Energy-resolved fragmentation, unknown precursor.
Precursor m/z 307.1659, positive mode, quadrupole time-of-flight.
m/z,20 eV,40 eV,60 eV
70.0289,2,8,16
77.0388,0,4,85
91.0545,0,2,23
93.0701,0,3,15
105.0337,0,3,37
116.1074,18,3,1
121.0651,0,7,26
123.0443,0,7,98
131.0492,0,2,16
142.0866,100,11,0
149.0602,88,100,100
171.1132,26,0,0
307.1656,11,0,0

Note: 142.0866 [C7H12NO2+] is the top peak at low CE, replaced by 149.0602 [C9H9O2+] once the energy is high.
ADDUCT	[M+H]+
FRAGMENTS	171.1132 C8H15N2O2+, 149.0602 C9H9O2+, 142.0866 C7H12NO2+, 131.0492 C9H7O+, 123.0443 C7H7O2+, 121.0651 C8H9O+, 116.1074 C6H14NO+, 105.0337 C7H5O+
FORMULA	C16H22N2O4
SMILES	CCC1CN(C(=O)NCc2ccc3c(c2)OCCO3)CCO1
NAME	N-[(2,3-dihydro-1,4-benzodioxin-6-yl)methyl]-2-ethylmorpholine-4-carboxamide
